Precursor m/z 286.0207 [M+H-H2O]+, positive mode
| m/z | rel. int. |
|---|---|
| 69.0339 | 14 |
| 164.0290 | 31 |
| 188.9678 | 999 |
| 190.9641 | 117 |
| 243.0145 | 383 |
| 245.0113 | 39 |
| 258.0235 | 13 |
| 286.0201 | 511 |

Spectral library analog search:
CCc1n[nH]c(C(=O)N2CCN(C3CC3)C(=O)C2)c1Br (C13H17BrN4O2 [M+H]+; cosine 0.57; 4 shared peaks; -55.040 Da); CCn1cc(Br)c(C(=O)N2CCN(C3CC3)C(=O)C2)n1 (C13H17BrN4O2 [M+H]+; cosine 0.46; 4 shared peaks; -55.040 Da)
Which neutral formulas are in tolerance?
C10H11FN3O3PS (-1.0 ppm), C7H9F4N5S2 (+1.4 ppm), C11H11ClFN3O2S (-1.5 ppm), C11H13NO5S2 (+1.6 ppm); 62 CHNOPSFCl formulas within 10 ppm
Molecular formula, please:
C11H13NO5S2
2D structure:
CS(=O)(=O)c1ccc(C(=O)NCC2(C(=O)O)CC2)s1
MS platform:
Bruker timsTOF Pro 2
Which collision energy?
20 eV
Collision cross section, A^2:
164.7
